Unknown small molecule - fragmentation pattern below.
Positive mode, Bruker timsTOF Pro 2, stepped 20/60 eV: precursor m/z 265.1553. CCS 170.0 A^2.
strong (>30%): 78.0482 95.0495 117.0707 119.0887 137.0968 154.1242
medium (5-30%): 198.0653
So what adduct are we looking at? [M+H-CH3OH]+. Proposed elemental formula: C15H24N2O4. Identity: methyl 3-[(2R)-6-(cyclopentylmethyl)-3,7-dioxo-1,4-diazepan-2-yl]propanoate. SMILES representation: COC(=O)CCC1NC(=O)C(CC2CCCC2)CNC1=O.
